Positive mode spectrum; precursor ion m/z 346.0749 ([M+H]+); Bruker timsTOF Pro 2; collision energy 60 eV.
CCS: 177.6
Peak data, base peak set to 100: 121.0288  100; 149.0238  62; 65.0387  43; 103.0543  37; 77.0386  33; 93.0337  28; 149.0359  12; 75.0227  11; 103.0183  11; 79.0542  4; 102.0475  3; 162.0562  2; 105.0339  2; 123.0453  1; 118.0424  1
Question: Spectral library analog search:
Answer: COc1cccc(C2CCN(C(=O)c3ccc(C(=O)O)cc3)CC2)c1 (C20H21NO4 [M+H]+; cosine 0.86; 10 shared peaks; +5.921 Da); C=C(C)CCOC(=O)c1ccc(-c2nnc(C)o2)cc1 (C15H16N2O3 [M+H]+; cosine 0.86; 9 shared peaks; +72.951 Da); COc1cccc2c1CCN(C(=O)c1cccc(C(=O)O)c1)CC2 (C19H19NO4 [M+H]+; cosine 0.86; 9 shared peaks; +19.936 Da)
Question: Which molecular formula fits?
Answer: C17H15NO5S
Question: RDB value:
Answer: 11
Question: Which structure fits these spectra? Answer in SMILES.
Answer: CN(C(=O)c1ccc(C(=O)O)cc1)C1CS(=O)(=O)c2ccccc21
